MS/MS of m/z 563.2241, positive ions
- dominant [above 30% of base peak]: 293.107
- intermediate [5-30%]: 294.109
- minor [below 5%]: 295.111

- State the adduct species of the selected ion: [2M+Na]+
- Neutral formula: C16H15FN2O
- Fragment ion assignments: 293.107 C16H15FN2NaO+
- rdbe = 10
- Which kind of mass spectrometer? Bruker timsTOF Pro 2
- Collision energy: 40 eV
- CCS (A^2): 237.8
